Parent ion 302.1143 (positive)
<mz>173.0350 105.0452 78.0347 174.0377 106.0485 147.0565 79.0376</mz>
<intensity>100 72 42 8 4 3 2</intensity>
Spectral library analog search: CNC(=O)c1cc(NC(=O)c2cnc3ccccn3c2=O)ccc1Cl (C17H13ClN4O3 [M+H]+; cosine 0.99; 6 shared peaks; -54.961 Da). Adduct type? [M+H]+. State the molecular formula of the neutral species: C15H15N3O4. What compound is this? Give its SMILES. O=C(O)C1CCCN(C(=O)c2cnc3ccccn3c2=O)C1. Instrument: Bruker timsTOF Pro 2. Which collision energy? 40 eV. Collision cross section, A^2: 162.2.
